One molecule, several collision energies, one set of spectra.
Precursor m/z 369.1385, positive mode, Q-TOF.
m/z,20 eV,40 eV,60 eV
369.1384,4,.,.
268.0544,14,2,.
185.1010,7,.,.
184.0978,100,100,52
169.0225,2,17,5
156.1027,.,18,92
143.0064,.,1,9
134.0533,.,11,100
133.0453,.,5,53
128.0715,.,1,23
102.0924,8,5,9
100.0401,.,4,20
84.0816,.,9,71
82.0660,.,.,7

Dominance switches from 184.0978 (C9H14NO3+) to 134.0533 (C9H7F+) across the collision energy range.
adduct	[M+H]+
fragments	268.0544 C13H12ClFNO2+; 184.0978 C9H14NO3+; 169.0225 C9H7ClF+; 156.1027 C8H14NO2+; 134.0533 C9H7F+; 133.0453 C9H6F+; 128.0715 C6H10NO2+; 100.0401 C4H6NO2+
formula	C18H22ClFN2O3
smiles	N1(C(=O)CCC(=O)NC2CC2c2c(F)cccc2Cl)CCC(O)CC1
